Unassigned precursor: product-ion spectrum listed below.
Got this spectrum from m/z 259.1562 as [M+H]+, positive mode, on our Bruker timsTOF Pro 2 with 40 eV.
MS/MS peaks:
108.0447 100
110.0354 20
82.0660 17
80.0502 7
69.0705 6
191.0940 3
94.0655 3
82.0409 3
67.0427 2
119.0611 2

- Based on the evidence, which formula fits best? C14H18N4O
- Canonical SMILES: N(C(=O)c1cccn1C)c1cnn(C(C)C2CC2)c1
- Library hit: N-[1-(1-cyclopropylethyl)-1H-pyrazol-4-yl]-1-methyl-1H-pyrrole-2-carboxamide
